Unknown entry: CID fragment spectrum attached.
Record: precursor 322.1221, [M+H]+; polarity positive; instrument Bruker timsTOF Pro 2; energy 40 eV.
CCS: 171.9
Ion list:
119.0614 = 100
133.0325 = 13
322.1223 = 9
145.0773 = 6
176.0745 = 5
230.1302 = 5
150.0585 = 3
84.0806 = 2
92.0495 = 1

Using [M+H]+, the arithmetic 322.1221 - 1.0073 gives 321.1148 Da for M.
Accurate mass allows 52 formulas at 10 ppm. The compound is C15H19N3O3S (+0.3 ppm, 8 rings plus double bonds).
Peak-by-peak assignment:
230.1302 C13H16N3O+, loss of C2H4O2S
176.0745 C7H14NO2S+, loss of C8H6N2O
145.0773 C9H9N2+, loss of C6H11NO3S
133.0325 C5H9O2S+, loss of C10H11N3O
119.0614 C7H7N2+, loss of C8H13NO3S
This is 2-(1H-1,3-benzodiazol-1-yl)-N-[(1,1-dioxo-1lambda6-thiolan-3-yl)methyl]propanamide (C15H19N3O3S): CC(C(=O)NCC1CCS(=O)(=O)C1)n1cnc2ccccc21
